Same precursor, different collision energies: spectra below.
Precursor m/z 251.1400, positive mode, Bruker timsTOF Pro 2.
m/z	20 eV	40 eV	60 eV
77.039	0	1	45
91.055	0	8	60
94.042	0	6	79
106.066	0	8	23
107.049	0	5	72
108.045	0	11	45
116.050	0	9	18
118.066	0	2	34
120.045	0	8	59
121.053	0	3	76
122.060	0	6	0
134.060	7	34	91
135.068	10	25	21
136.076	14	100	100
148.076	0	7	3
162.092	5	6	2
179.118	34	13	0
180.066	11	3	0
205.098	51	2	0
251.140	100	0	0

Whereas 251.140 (C13H19N2O3+) is the most intense fragment under gentle conditions, 136.076 (C8H10NO+) prevails under harsh ones.
{"adduct": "[M+H]+", "fragments": "205.098 C11H13N2O2+; 179.118 C10H15N2O+; 136.076 C8H10NO+; 135.068 C8H9NO+; 134.060 C8H8NO+; 121.053 C7H7NO+; 120.045 C7H6NO+; 118.066 C8H8N+", "formula": "C13H18N2O3", "smiles": "c1(O)ccc(N2CCN(C(=O)OCC)CC2)cc1"}
